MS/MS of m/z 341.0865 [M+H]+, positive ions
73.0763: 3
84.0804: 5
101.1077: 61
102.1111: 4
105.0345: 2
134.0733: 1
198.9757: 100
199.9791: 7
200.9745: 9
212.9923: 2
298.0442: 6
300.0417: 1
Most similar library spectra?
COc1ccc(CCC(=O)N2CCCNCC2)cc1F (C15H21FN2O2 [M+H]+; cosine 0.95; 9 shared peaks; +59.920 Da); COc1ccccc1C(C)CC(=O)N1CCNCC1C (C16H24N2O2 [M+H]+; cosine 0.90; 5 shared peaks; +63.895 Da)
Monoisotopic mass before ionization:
340.0786
Formula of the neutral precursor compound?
C15H21BrN2O2
Precursor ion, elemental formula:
C15H22BrN2O2+
Which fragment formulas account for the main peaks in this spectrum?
298.0442 C13H17BrNO2+; 198.9757 C8H8BrO+; 101.1077 C5H13N2+; 84.0804 C5H10N+
Predicted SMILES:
COc1ccc(CCC(=O)N2CCCNCC2)cc1Br
Instrument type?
Bruker timsTOF Pro 2
Which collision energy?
40 eV
Collision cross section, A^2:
162.6
